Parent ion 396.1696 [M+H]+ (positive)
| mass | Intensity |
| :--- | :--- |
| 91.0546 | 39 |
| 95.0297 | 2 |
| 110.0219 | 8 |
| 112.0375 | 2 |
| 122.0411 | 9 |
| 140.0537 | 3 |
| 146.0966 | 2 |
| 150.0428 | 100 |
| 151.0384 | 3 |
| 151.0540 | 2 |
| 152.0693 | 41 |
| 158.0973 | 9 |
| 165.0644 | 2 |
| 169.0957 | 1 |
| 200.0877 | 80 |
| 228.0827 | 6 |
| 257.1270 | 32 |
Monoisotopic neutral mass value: 395.1621. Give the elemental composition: C20H21F4N3O. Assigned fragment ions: 152.0693 C6H9F3N+; 150.0428 C5H5F3N2+; 91.0546 C7H7+. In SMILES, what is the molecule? c1cc(F)ccc1NC(=O)C(NC1CCN(CC(F)(F)F)C1)c1ccccc1. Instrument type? Bruker timsTOF Pro 2. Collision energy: 40 eV. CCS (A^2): 191.2.
